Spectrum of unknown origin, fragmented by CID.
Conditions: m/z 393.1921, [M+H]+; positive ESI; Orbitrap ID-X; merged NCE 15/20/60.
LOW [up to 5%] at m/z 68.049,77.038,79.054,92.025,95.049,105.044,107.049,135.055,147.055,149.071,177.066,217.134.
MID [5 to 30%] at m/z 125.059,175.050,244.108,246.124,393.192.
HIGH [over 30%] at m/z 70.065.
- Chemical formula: C22H24N4O3
- Annotated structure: COc1cccc(-c2noc(C3CCCN3C(=O)Nc3cc(C)cc(C)c3)n2)c1
